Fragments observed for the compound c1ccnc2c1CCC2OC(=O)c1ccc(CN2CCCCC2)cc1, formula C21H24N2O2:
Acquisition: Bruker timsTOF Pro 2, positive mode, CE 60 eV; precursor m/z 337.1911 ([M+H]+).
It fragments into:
118.065 999 C8H8N+
91.054 770 C7H7+
107.050 701 C7H7O+
135.047 476 C8H7O2+
77.038 398 C6H5+
119.048 394
129.071 338 C10H9+
117.057 264 C8H7N+
